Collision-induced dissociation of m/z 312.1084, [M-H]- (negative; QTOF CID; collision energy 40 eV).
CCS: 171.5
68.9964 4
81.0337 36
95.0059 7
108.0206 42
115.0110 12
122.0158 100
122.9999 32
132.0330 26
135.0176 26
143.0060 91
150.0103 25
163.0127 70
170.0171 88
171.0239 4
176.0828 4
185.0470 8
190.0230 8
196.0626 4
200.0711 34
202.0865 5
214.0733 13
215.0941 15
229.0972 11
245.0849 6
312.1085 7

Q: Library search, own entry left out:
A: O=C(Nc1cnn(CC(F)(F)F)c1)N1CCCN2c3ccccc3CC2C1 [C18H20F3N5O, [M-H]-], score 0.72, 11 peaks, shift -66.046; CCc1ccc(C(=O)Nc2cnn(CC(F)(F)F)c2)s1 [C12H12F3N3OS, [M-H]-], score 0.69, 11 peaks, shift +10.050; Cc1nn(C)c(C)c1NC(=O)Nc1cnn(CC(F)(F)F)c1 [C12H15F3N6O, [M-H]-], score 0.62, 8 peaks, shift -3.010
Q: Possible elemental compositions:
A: C14H19NO7 (-1.5 ppm), C13H14F3N5O (+2.0 ppm), C15H20FNO3S (+2.8 ppm), C13H22F3NS2 (+3.5 ppm); 37 CHNOPSFCl formulas within 10 ppm
Q: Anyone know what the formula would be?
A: C13H14F3N5O
Q: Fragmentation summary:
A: 215.0941 C11H11N4O-; 170.0171 C6H2F2N3O-; 150.0103 C6HFN3O-; 122.0158 C5HFN3-; 108.0206 C4H2N3O-
Q: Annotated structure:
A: CN(C)c1ncccc1C(=O)Nc1cnn(CC(F)(F)F)c1
